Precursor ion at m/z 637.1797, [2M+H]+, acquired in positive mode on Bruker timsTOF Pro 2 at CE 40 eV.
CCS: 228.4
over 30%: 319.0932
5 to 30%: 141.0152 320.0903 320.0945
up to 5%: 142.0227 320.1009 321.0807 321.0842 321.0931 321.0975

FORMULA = C13H16F2N2O3S
